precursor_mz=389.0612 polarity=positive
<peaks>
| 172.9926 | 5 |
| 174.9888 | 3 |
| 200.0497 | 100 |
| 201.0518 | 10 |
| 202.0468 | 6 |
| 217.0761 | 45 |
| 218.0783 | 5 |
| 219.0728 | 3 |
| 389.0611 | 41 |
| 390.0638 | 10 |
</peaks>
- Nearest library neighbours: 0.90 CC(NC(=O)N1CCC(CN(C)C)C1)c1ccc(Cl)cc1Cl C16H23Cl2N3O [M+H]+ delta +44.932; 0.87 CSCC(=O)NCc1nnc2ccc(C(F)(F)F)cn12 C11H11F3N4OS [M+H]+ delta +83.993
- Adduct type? [M+H]+
- Formula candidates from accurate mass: C17H11F2N4O3P (+0.6 ppm), C10H18ClN4O8P (-3.0 ppm), C15H18Cl2N4O2S (+3.0 ppm); 218 CHNOPSFCl formulas within 10 ppm
- Molecular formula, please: C15H18Cl2N4O2S
- Product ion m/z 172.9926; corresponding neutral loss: C7H12N4O2S
- Determine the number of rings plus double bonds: 8
- Structure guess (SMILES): COCCn1cnnc1SCC(=O)NC(C)c1ccc(Cl)cc1Cl
- Which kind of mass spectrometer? Bruker timsTOF Pro 2
- Energy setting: 20 eV
- Collision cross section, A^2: 190.4
